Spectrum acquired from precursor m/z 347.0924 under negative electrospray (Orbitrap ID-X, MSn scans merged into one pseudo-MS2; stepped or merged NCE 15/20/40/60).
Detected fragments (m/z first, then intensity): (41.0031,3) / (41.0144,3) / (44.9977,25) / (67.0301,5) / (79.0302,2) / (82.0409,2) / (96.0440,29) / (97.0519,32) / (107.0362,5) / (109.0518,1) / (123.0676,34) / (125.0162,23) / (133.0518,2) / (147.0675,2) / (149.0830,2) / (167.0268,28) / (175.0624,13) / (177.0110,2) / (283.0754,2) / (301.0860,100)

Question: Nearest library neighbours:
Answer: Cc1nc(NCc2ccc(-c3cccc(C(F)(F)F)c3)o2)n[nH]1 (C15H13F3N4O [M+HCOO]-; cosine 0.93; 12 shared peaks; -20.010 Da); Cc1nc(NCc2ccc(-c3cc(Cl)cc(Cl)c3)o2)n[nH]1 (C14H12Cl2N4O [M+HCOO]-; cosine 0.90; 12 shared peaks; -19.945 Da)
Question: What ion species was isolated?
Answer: [M+HCOO]-
Question: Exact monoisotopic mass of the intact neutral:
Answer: 302.0934
Question: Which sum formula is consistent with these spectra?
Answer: C15H15ClN4O
Question: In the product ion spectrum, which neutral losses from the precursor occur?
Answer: CH2O2 (formic acid from the adduct) to 301.0860
Question: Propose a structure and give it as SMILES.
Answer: Cc1nc(NCc2ccc(-c3cccc(Cl)c3C)o2)n[nH]1
